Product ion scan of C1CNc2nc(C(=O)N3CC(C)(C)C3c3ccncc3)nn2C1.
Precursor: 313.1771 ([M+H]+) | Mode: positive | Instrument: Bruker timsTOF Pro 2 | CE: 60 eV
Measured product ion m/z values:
strong (>30%): 123.0307 [C4H3N4O+] 151.0622 [C6H7N4O+]
medium (5-30%): 80.0504 [C5H6N+] 93.0579 [C6H7N+] 105.0456 [C6H5N2+] 107.0609 [C6H7N2+] 118.0659 [C8H8N+] 130.0658 [C9H8N+] 134.0971 [C9H12N+]
weak (<5%): 79.0426 [C5H5N+] 94.0041 [C3N3O+] 95.0247 123.0672 [C5H7N4+] 125.0828 [C5H9N4+] 132.0710 147.0924 [C9H11N2+] 169.0728
